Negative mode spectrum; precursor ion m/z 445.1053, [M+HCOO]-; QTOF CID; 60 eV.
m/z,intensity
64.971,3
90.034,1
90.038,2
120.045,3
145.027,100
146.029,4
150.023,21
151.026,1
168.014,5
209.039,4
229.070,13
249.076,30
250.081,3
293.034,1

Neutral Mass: 400.1068
Candidate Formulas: C18H19F3N2O3S (+0.6 ppm), C10H15F3N8O6 (+1.1 ppm), C11H23Cl2N8O2P (+3.1 ppm), C14H25Cl2F3O5 (+10.0 ppm); 198 CHNOPSFCl formulas within 10 ppm
Formula: C18H19F3N2O3S
Precursor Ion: C19H20F3N2O5S-
Fragments: 150.023 C4H8NO3S-, 145.027 C7H4F3-
Name: 3-(morpholine-4-sulfonyl)-N-{[4-(trifluoromethyl)phenyl]methyl}aniline
Smiles: O=S(=O)(c1cccc(NCc2ccc(C(F)(F)F)cc2)c1)N1CCOCC1
